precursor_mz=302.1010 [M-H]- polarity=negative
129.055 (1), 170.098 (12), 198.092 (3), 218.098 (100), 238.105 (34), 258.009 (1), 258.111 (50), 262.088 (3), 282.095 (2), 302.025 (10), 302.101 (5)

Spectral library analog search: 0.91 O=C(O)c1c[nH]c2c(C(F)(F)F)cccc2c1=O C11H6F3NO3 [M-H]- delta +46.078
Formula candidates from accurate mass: C14H16F3NO3 (+0.2 ppm), C10H22ClNO7 (-0.7 ppm), C9H22FN3O3S2 (-1.3 ppm), C11H17N3O7 (+5.4 ppm), C12H13F4N5 (-8.0 ppm); 40 CHNOPSFCl formulas within 10 ppm
Formula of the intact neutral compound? C14H16F3NO3
Fragment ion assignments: 258.111 C13H15F3NO-, 238.105 C13H14F2NO-, 218.098 C13H13FNO-, 170.098 C12H12N-
Which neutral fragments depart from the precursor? CO2 (carbon dioxide) to 258.111
Compound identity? 2-[3-(4,4,4-trifluoro-2,2-dimethylbutanamido)phenyl]acetic acid
Structure, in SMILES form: CC(C)(CC(F)(F)F)C(=O)Nc1cccc(CC(=O)O)c1
Instrument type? Bruker timsTOF Pro 2
Energy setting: 20 eV
Collision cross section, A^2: 166.5
